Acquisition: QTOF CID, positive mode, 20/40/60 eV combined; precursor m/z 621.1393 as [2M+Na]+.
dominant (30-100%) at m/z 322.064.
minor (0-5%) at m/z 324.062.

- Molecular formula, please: C14H18ClNO2S
